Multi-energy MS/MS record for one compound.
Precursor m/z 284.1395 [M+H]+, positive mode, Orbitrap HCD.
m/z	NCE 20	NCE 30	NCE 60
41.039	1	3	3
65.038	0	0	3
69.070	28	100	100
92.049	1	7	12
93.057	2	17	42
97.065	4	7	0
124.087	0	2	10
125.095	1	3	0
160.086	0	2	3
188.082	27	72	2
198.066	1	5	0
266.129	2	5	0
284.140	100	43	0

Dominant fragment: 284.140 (C16H18N3O2+) at low energy, 69.070 (C5H9+) at high energy.
fragments: 188.082 C10H10N3O+; 93.057 C6H7N+; 92.049 C6H6N+; 69.070 C5H9+
formula: C16H17N3O2
smiles: O=C(Nc1ccc(Oc2cnccn2)cc1)C1CCCC1
